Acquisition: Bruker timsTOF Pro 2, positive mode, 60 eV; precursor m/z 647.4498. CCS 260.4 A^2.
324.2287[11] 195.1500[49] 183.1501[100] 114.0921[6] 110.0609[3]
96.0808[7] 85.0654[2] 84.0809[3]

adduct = [2M+H]+
neutral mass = 323.2209
formula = C17H29N3O3
groups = amide; lactam; methoxy; secondary amine; piperidine
smiles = COC1(C(=O)N2CCCC(N3CCCCC3=O)C2)CCNCC1
name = 1'-(4-methoxypiperidine-4-carbonyl)-[1,3'-bipiperidin]-2-one
